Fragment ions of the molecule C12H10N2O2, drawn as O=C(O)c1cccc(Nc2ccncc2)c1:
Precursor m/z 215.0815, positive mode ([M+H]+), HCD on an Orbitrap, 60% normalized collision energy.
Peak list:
strong (>30%): 79.0415 [C5H5N+] 144.0807 168.0681 [C11H8N2+] 169.0759 [C11H9N2+] 170.0838 [C11H10N2+] 171.0916 [C11H11N2+] 215.0814 [C12H11N2O2+]
medium (5-30%): 130.0650
